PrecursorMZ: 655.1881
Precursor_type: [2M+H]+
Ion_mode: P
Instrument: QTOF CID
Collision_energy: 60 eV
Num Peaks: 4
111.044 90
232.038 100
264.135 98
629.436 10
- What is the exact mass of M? 327.0889
- Composition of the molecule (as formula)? C13H17N3O5S
- Can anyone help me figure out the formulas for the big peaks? 232.038 C7H10N3O4S+
- Which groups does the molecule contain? sulfonamide; morpholine; furan
- Can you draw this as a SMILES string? Cc1cc(S(=O)(=O)N2CCOC(c3nnc(C)o3)C2)c(C)o1
